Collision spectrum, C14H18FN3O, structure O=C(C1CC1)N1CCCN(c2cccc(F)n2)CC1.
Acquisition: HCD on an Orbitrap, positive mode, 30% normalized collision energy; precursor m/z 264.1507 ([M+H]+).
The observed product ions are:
moz <- c(58.0651, 69.0334, 126.0913, 139.0667, 153.0822, 194.1088, 196.1243, 264.1506)
rel <- c(11, 53, 8, 3, 11, 2, 100, 9)
ion <- c("C3H8N+", "C4H5O+", "C7H12NO+", "C7H8FN2+", "C8H10FN2+", "C10H13FN3+", "C10H15FN3+", "C14H19FN3O+")
